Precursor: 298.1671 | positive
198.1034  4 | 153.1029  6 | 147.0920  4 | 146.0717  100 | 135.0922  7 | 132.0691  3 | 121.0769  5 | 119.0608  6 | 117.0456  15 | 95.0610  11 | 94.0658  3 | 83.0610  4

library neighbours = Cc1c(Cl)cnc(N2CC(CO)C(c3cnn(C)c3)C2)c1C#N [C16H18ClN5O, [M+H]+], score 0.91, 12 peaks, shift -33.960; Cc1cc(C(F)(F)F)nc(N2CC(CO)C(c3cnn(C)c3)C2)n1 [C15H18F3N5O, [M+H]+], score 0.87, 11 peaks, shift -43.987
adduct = [M+H]+
formula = C16H19N5O
fragments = 153.1029 C8H13N2O+, 146.0717 C8H8N3+, 135.0922 C8H11N2+, 121.0769 C7H9N2+, 119.0608 C7H7N2+, 117.0456 C7H5N2+, 95.0610 C5H7N2+, 83.0610 C4H7N2+
smiles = Cc1ccc(N2CC(CO)C(c3cnn(C)c3)C2)nc1C#N
instrument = Bruker timsTOF Pro 2
collision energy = 40 eV
